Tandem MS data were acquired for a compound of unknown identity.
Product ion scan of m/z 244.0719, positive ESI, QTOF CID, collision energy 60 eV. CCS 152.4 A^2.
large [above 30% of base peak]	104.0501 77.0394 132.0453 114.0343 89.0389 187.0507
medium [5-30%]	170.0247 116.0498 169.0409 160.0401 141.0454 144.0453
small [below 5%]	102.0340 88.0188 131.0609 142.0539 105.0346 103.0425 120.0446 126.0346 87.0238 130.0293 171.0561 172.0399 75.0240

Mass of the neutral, [M+H]+ basis: 244.0719 - 1.0073 = 243.0646 Da
Accurate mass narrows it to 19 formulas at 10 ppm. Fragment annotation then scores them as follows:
C12H9N3O3 +1.0 ppm, 100%
C5H15ClN5O2P -2.3 ppm, 86%
C7H10ClN7O +4.5 ppm, 80%
C5H14FN5OS2 +9.2 ppm, 77%
Assigned: C12H9N3O3; ppm error +1.0; rings + double bonds 10.
Reading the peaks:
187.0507 C10H7N2O2+, loss of C2H3NO
170.0247 C10H4NO2+, loss of C2H6N2O
169.0409 C10H5N2O+, loss of C2H5NO2
141.0454 C9H5N2+, loss of C3H5NO3
77.0394 C6H5+, loss of C6H5N3O3; phenyl
Cleaved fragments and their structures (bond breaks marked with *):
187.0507 *n1cnc2c(oc3ccccc32)c1=O
Conclusion: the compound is NC(=O)Cn1cnc2c(oc3ccccc32)c1=O, formula C12H9N3O3.
